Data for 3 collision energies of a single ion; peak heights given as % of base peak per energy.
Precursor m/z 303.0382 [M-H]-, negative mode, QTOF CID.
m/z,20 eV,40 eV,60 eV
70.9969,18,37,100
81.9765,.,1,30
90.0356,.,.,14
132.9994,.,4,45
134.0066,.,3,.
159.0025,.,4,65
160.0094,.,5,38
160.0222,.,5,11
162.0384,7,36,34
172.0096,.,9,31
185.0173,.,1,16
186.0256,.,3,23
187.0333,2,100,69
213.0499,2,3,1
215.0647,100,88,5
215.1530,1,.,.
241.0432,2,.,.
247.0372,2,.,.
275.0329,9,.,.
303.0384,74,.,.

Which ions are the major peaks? 187.0333 C10H7N2S-; 186.0256 C10H6N2S-; 185.0173 C10H5N2S-; 172.0096 C9H4N2S-; 162.0384 C9H8NS-; 160.0222 C9H6NS-; 160.0094 C8H4N2S-; 159.0025 C8H3N2S-
Composition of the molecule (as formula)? C13H12N4OS2
Predicted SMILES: Cc1nnsc1C(=O)Nc1sc2c(c1C#N)CCCC2
